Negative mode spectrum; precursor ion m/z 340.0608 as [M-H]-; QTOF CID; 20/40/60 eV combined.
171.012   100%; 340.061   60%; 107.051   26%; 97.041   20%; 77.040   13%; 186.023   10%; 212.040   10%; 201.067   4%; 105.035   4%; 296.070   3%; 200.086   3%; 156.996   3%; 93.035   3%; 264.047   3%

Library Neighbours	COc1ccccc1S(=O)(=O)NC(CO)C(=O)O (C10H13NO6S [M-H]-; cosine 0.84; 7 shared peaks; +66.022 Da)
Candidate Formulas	C13H15N3O6S (-0.2 ppm), C14H8FN7O3 (+2.4 ppm), C12H10F3N7S (+3.0 ppm); 96 CHNOPSFCl formulas within 10 ppm
Formula	C13H15N3O6S
Smiles	COc1cc(C(=O)O)ccc1S(=O)(=O)NCCc1nc(C)no1
Name	3-methoxy-4-{[2-(3-methyl-1,2,4-oxadiazol-5-yl)ethyl]sulfamoyl}benzoic acid
